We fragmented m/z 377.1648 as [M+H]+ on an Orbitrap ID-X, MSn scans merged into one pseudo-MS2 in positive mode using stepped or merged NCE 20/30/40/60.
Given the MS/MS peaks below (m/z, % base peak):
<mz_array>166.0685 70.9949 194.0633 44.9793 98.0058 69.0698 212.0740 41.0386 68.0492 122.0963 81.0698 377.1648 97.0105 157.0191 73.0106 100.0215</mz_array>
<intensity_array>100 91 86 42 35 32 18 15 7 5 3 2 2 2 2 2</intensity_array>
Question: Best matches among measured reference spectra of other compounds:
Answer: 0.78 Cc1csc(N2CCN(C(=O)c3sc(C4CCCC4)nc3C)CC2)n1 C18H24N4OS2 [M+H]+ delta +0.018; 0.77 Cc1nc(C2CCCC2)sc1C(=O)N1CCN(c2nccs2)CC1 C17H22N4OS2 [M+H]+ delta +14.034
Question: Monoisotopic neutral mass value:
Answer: 376.1569
Question: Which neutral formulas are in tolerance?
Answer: C26H20N2O (-0.1 ppm), C18H24N4O3S (+1.6 ppm), C14H29FO8S (+2.1 ppm), C11H18F6N8 (+4.4 ppm), C25H25ClO (-5.0 ppm); 50 CHNOPSFCl formulas within 5 ppm
Question: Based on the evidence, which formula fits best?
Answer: C18H24N4O3S
Question: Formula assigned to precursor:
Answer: C18H25N4O3S+
Question: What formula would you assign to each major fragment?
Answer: 194.0633 C10H12NOS+; 166.0685 C9H12NS+; 98.0058 C4H4NS+; 69.0698 C5H9+; 68.0492 C4H6N+; 41.0386 C3H5+
Question: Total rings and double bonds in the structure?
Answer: 9
Question: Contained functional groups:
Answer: amide; alcohol; pyrrolidine; thiazole
Question: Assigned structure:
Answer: c1(C)nc(C2CCCC2)sc1C(=O)N1CC(O)CC1c1nnc(CC)o1
